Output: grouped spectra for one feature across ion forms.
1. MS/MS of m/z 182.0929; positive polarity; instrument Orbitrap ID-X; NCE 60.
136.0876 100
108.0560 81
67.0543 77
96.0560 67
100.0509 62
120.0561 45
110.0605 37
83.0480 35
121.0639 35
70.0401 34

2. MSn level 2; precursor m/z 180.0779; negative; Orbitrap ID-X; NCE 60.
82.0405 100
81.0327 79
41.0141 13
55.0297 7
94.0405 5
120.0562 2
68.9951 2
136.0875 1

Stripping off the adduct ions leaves 181.0856 from 182.0929 as [M+H]+, 181.0852 from 180.0779 as [M-H]-.
Formula: C8H11N3O2. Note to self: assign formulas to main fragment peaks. from the [M-H]- precursor, 94.0405 C4H4N3-; 82.0405 C3H4N3-; 81.0327 C3H3N3-. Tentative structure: O=C(O)C1CCc2nncn2CC1.
